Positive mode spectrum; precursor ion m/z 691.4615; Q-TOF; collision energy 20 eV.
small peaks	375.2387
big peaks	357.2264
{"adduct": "[2M+Na]+", "formula": "C18H30N4O2", "rdbe": "6"}
